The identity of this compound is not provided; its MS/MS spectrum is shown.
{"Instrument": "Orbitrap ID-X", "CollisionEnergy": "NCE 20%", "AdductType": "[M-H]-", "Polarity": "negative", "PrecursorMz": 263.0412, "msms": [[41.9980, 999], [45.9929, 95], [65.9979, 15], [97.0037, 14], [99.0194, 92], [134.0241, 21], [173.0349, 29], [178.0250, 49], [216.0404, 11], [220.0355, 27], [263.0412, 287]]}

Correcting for [M-H]-, the parent compound comes out at 263.0412 + 1.0073 = 264.0485 Da.
A 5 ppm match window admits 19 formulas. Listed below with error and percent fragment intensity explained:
C8H10F2N4O2S -2.9 ppm, 97%
C10H8N4O5 -3.8 ppm, 99%
C9H14FN2O2PS -4.9 ppm, 97%
Equal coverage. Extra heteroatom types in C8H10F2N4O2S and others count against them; C10H8N4O5 stands (-3.8 ppm, RDBE 9).
With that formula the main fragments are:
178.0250 C7H4N3O3-, loss of C3H3NO2
99.0194 C3H3N2O2-, loss of C7H4N2O3
45.9929 NO2-, loss of C10H7N3O3
41.9980 CNO-, loss of C9H7N3O4; cyanate
Pretty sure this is Furagin, C10H8N4O5, SMILES O=C1CN(N=CC=Cc2ccc([N+](=O)[O-])o2)C(=O)N1.
